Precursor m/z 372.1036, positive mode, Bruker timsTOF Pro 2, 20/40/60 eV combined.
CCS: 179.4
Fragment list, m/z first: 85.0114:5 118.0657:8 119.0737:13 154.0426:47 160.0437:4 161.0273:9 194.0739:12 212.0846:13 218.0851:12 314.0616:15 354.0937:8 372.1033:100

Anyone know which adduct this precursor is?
[M+H]+
Parent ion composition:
C17H23ClNO4S+
m/z 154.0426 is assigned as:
C8H9ClN+
If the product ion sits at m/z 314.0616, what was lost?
C3H6O
Chemical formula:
C17H22ClNO4S
Rings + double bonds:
7
Contained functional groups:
amide, benzene ring, morpholine, aryl chloride
Deduced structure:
CC1COC(c2cccc(Cl)c2)CN1C(=O)C1CCCCS1(=O)=O
